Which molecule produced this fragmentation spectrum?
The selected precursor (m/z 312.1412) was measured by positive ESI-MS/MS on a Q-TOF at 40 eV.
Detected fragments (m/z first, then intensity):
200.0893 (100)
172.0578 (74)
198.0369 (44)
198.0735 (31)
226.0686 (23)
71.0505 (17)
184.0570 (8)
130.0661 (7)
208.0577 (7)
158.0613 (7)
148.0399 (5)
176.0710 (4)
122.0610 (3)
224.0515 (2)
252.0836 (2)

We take [M+H]+, so the intact neutral weighs 312.1412 - 1.0073 = 311.1339 Da.
Of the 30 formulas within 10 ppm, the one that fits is C16H19F2NO3 (+2.0 ppm, RDBE 7).
Identify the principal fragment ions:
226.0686 C11H10F2NO2+, loss of C5H10O
208.0577 C11H8F2NO+, loss of C5H12O2
200.0893 C10H12F2NO+, loss of C6H8O2
198.0735 C10H10F2NO+, loss of C6H10O2
198.0369 C9H6F2NO2+, loss of C7H14O
184.0570 C9H8F2NO+, loss of C7H12O2
176.0710 C10H10NO2+, loss of C6H10F2O
172.0578 C8H8F2NO+, loss of C8H12O2
71.0505 C4H7O+, loss of C12H13F2NO2
With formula C16H19F2NO3, the structure that explains the spectrum is O=C(CC1CCCO1)N1CCCc2cc(OC(F)F)ccc21.
